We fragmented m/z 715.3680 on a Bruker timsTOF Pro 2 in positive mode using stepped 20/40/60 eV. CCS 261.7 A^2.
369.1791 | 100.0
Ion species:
[2M+Na]+
What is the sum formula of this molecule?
C19H26N2O4
